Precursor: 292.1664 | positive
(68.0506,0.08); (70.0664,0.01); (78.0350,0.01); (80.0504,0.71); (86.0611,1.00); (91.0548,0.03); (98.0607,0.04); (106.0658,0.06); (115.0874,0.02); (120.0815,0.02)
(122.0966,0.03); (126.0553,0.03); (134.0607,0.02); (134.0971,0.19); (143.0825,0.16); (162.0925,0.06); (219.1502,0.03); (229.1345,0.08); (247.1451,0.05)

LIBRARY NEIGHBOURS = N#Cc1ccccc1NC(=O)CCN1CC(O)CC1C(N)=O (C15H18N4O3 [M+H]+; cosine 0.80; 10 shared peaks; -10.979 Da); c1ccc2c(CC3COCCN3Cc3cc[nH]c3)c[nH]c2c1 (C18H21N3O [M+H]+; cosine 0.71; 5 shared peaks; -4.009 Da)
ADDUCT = [M+H]+
CANDIDATE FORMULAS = C12H22FN3O4 (-1.1 ppm), C15H21N3O3 (+2.9 ppm), C13H23F2N3S (+3.6 ppm), C9H22N7O2P (+6.4 ppm), C8H18FN9O2 (+8.2 ppm); 15 CHNOPSFCl formulas within 10 ppm
FORMULA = C15H21N3O3
SMILES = NC(=O)C1CC(O)CN1CC(=O)N(CC)c1ccccc1
INSTRUMENT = Bruker timsTOF Pro 2
COLLISION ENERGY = 40 eV
CCS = 170.2
